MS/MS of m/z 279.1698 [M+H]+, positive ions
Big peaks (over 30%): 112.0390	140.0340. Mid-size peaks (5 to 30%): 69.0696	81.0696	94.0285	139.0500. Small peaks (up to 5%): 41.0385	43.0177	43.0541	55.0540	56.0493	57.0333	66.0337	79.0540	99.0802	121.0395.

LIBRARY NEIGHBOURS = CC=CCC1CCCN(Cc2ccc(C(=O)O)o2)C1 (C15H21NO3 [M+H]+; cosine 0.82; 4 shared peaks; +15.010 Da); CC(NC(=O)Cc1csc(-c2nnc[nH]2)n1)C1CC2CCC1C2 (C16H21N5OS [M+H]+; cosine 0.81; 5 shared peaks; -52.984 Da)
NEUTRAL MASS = 278.1630
FORMULA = C15H22N2O3
FRAGMENTS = 139.0500 C6H7N2O2+, 112.0390 C5H6NO2+, 94.0285 C5H4NO+, 81.0696 C6H9+, 69.0696 C5H9+
SMILES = CC(C)Oc1cccc(C(=O)NC2(C)CCOCC2)n1
INSTRUMENT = Orbitrap ID-X
COLLISION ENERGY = NCE 60
